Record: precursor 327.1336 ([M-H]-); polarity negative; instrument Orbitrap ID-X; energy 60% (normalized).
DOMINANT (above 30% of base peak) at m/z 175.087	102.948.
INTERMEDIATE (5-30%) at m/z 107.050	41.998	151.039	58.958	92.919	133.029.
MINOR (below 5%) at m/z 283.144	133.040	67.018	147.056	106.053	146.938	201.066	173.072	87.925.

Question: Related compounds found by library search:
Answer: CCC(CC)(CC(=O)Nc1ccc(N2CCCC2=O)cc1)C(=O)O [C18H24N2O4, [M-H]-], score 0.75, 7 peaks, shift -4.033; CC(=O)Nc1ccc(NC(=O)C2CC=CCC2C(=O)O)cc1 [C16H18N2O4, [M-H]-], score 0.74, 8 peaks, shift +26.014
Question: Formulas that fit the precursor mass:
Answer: C13H21ClN6O2 (-1.8 ppm), C15H24ClF3O2 (-2.5 ppm), C16H22F2N2OS (-3.7 ppm), C18H20N2O4 (-4.4 ppm); 26 CHNOPSFCl formulas within 5 ppm
Question: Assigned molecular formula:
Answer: C18H20N2O4
Question: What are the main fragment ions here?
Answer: 175.087 C10H11N2O-; 151.039 C8H7O3-; 133.029 C8H5O2-; 107.050 C7H7O-; 41.998 CNO-
Question: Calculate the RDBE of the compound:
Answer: 10
Question: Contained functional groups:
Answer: carboxylic acid; amide; lactam; benzene ring
Question: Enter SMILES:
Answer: O=C(O)C1CC=CCC1C(=O)Nc1ccc(N2CCCC2=O)cc1
